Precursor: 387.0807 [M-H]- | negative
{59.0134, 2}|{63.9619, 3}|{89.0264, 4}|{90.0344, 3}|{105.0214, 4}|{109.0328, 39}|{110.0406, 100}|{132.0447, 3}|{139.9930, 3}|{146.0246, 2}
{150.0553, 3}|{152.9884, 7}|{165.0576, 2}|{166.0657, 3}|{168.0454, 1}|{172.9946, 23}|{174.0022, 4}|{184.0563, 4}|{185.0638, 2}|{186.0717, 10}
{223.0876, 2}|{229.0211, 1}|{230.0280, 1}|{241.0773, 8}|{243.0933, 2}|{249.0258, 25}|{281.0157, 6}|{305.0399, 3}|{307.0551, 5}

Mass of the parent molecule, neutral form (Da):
388.0893
Elemental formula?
C19H17FN2O4S
Compute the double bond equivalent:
12
Q: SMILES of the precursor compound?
CN(Cc1ccco1)C(=O)c1cccc(S(=O)(=O)Nc2ccccc2F)c1
Which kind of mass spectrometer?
Orbitrap ID-X
Energy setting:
60% (normalized)
